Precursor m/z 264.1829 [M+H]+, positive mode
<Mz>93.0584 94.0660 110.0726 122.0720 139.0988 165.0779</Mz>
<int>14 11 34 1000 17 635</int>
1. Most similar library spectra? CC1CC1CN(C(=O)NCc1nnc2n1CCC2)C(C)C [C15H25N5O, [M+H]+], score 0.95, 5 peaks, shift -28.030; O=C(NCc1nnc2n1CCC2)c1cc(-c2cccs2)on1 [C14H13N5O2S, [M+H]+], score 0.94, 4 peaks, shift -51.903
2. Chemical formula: C13H21N5O
3. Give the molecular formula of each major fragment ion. 165.0779 C7H9N4O+, 122.0720 C6H8N3+, 110.0726 C5H8N3+
4. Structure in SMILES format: CCN(CC1CC1)C(=O)NCc1nnc2n1CCC2
5. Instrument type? Bruker timsTOF Pro 2
6. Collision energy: 40 eV
